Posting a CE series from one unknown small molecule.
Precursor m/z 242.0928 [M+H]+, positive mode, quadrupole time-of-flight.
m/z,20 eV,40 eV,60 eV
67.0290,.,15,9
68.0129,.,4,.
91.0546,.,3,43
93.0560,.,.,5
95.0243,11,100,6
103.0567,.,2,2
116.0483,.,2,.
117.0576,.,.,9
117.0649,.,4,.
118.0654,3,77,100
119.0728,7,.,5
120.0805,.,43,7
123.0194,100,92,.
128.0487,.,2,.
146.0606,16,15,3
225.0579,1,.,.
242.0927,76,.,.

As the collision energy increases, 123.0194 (C5H3N2O2+) gives way to 118.0654 (C8H8N+) as the dominant ion.
Suggest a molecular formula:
C13H11N3O2
Structural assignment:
O=C(c1ccc(=O)[nH]n1)N1CCc2ccccc21
